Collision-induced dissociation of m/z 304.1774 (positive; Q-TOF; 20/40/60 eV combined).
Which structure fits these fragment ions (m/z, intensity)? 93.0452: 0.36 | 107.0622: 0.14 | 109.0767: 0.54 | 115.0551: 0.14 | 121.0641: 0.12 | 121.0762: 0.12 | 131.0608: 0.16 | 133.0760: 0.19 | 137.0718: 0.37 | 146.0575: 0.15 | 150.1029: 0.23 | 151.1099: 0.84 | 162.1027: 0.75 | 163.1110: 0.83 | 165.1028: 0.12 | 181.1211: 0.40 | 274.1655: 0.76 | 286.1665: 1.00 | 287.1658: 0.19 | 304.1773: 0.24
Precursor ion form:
[M+H]+
Based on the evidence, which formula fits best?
C15H21N5O2
Which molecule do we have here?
(2R,3S)-2-(1,5-dimethyl-1H-pyrazol-4-yl)-N-[(3-methoxypyrazin-2-yl)methyl]oxolan-3-amine
Any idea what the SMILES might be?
COc1nccnc1CNC1CCOC1c1cnn(C)c1C
